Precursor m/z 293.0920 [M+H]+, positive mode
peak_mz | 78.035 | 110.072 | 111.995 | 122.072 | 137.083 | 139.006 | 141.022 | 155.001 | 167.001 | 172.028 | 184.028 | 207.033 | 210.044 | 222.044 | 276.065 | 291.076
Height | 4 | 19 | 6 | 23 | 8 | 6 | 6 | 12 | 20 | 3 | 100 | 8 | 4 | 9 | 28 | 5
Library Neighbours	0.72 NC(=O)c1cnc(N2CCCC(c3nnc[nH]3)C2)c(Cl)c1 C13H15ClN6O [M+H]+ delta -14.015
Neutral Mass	292.0839
Formula	C12H13ClN6O
Fragments	276.065 C12H11ClN5O+, 184.028 C7H7ClN3O+, 167.001 C7H4ClN2O+, 122.072 C6H8N3+, 110.072 C5H8N3+
Neutral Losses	H3N (ammonia) to 276.065
Smiles	c1(Cl)cc(C(N)=O)cnc1N1CCC(c2nnc[nH]2)C1
Instrument	Bruker timsTOF Pro 2
Collision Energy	40 eV
Ccs	164.8
